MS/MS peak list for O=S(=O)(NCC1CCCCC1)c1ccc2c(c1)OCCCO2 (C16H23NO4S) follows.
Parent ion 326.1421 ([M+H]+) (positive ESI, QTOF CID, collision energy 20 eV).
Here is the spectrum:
strong (>30%): 213.0224 [C9H9O4S+] 230.0491 [C9H12NO4S+]
medium (5-30%): 149.0606 [C9H9O2+] 165.0557 326.1436 [C16H24NO4S+]
weak (<5%): 97.1019 [C7H13+] 112.1129 [C7H14N+] 177.0670
